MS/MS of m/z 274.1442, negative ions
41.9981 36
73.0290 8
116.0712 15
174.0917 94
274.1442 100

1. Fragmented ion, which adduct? [M-H]-
2. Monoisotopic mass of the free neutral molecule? 275.1521
3. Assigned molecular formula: C16H21NO3
4. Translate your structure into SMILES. CC(NC(=O)C1CCc2ccccc2C1)C(C)C(=O)O
5. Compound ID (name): 2-methyl-3-[(1,2,3,4-tetrahydronaphthalen-2-yl)formamido]butanoic acid
6. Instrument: Orbitrap ID-X
7. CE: merged NCE 20/30/60
